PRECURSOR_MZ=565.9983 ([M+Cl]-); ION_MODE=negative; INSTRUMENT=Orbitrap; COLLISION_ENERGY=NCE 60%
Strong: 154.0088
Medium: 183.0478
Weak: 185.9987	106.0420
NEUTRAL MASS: 531.0286
CANDIDATE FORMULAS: C23H18Cl2F3NO4S (+0.6 ppm), C17H23Cl2N3O8S2 (-2.8 ppm), C23H14FNO11S (+3.3 ppm), C28H7F6N3S (+4.5 ppm); 315 CHNOPSFCl formulas within 5 ppm
FORMULA: C23H18Cl2F3NO4S
GROUPS: amide, sulfone, benzene ring, trifluoromethyl, aryl chloride
SMILES: CCS(=O)(=O)c1ccc(CC(=O)Nc2cc(Cl)c(-c3ccccc3OC(F)(F)F)c(Cl)c2)cc1
